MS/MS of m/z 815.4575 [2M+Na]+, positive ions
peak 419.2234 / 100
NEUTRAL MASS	396.2337
FORMULA	C20H30F2N4O2
INSTRUMENT	Bruker timsTOF Pro 2
COLLISION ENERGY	20 eV
CCS	284.8
